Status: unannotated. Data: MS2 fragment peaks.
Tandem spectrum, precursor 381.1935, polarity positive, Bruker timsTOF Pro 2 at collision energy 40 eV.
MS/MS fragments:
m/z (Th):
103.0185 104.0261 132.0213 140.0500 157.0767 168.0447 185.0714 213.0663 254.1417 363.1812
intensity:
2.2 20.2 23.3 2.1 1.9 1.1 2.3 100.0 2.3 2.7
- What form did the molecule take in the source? [M+H]+
- So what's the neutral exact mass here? 380.1848
- Product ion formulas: 213.0663 C12H9N2O2+
- Deduce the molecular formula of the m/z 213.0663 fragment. C12H9N2O2+
- What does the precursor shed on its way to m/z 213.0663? C9H16N2O
- Molecular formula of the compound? C21H24N4O3
- Unsaturation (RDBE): 12
- Annotated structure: n1c(C2CC2)noc1-c1ccc(C(=O)N2CCCCC2C2CNC(=O)C2)cc1
